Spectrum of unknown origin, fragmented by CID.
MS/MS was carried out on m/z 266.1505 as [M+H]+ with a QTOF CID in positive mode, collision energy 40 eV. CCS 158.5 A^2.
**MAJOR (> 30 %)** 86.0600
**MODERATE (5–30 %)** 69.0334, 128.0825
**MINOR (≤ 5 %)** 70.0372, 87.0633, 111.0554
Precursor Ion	C13H20N3O3+
Formula	C13H19N3O3
Smiles	CC(C)c1nc(C2COCCN2C(=O)C2CC2)no1
